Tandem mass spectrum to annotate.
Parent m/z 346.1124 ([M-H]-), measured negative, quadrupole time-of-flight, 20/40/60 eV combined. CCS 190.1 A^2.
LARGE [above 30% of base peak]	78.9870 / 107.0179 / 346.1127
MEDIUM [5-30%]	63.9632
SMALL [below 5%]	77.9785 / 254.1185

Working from [M-H]-: M = 346.1124 + 1.0073 = 347.1197 Da.
Of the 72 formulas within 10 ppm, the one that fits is C18H21NO4S (+1.6 ppm, RDBE 9).
Proposed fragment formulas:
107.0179 C3H7O2S-, loss of C15H13NO2
78.9870 CH3O2S-, loss of C17H17NO2
77.9785 CH2O2S-, loss of C17H18NO2
63.9632 O2S-, loss of C18H20NO2
This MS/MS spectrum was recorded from c1cc(Oc2ccccc2)ccc1C(C)NC(=O)CS(=O)(=O)CC, which has the formula C18H21NO4S.
